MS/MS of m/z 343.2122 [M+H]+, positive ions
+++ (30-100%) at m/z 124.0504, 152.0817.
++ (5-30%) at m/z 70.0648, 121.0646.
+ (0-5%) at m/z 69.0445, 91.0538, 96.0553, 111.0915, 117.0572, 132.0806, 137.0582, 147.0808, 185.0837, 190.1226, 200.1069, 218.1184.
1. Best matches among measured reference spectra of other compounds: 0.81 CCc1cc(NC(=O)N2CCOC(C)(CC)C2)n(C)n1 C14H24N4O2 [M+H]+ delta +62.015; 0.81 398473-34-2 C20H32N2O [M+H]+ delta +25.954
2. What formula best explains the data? C19H26N4O2
3. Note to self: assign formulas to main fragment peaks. 190.1226 C12H16NO+; 152.0817 C7H10N3O+; 124.0504 C5H6N3O+; 121.0646 C8H9O+; 96.0553 C4H6N3+; 70.0648 C4H8N+
4. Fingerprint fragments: 70.0648 = pyrrolinium (proline/pyrrolidine immonium)
5. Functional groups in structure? methoxy; urea; benzene ring; pyrrolidine; pyrazole
6. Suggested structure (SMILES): CCc1cc(NC(=O)N2CCCC2Cc2cccc(OC)c2)n(C)n1
7. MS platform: Orbitrap ID-X
8. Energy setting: NCE 60
